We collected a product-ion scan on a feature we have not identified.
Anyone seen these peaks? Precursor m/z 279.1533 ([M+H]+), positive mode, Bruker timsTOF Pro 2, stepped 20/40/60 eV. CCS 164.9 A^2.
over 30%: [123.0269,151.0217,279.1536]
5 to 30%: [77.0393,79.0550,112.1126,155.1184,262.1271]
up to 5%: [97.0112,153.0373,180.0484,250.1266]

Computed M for [M+H]+: 279.1533 - 1.0073 = 278.1460
With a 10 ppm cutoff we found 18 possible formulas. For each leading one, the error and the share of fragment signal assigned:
C12H23FN2O2S -1.5 ppm, 7%
C15H22N2OS +2.7 ppm, 89%
C11H22N2O6 -6.3 ppm, 6%
C12H20F2N2O3 +6.6 ppm, 7%
C8H19FN8S +8.2 ppm, 46%
The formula C15H22N2OS best accounts for the observed fragments, at +2.7 ppm and RDBE 6.
Fragment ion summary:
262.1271 C15H20NOS+, loss of ammonia (H3N)
250.1266 C14H20NOS+, loss of CH3N
155.1184 C8H15N2O+, loss of C7H8S
151.0217 C8H7OS+, loss of C7H16N2
123.0269 C7H7S+, loss of C8H16N2O
112.1126 C7H14N+, loss of C8H9NOS
79.0550 C6H7+, loss of C9H16N2OS
Result: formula C15H22N2OS, SMILES CC(N)C1CCCN(C(=O)c2sccc2C2CC2)C1
